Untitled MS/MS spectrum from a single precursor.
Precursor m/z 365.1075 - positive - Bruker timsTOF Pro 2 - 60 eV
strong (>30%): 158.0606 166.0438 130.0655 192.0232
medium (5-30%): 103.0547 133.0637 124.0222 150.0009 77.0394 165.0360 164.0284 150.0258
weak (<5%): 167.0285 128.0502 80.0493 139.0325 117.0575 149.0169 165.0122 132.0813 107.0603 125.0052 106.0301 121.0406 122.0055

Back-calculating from [M+H]+, 365.1075 - 1.0073 yields a neutral mass of 364.1002 Da.
The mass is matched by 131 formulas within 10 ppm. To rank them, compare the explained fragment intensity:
C12H16N10S2 +0.4 ppm, 100%
C16H17FN4O3S -0.9 ppm, 100%
C11H18ClFN8OS +1.5 ppm, 100%
C19H16N4O2S +2.3 ppm, 100%
Candidates C19H16N4O2S and C12H16N10S2 share identical fragment coverage; final call C19H16N4O2S (+2.3 ppm, RDBE 14).
Consistent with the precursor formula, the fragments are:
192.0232 C8H6N3OS+, loss of C11H11NO
166.0438 C7H8N3S+, loss of C12H9NO2
164.0284 C7H6N3S+, loss of C12H11NO2
158.0606 C10H8NO+, loss of C9H9N3OS
150.0258 C7H6N2S+, loss of C12H11N2O2
130.0655 C9H8N+, loss of C10H9N3O2S; indolylmethyl (quinolinium)
77.0394 C6H5+, loss of C13H12N4O2S; phenyl
Cleavage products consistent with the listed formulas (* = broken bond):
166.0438 *Nc1ccc2nc(N*)sc2c1
164.0284 *Nc1ccc2nc(N*)sc2c1
158.0606 *C(=O)c1cn(C)c2ccccc12
130.0655 *c1cn(C)c2ccccc12
All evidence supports C19H16N4O2S with the connectivity CC(=O)Nc1nc2ccc(NC(=O)c3cn(C)c4ccccc34)cc2s1.
